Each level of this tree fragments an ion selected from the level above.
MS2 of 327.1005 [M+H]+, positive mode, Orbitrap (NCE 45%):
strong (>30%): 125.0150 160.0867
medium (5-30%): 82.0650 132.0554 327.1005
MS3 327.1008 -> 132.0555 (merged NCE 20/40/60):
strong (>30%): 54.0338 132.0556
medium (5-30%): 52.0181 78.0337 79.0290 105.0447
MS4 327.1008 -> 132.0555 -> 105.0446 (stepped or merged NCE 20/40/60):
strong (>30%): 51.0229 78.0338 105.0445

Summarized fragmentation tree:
C17H16ClN4O+ -(C10H10ClNO)-> C7H6N3+ -(CHN)-> C6H5N2+
{"formula": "C17H15ClN4O", "smiles": "c1cc(Cl)ccc1CNC(=O)c1ccc2nc(C3CC3)cn2n1"}
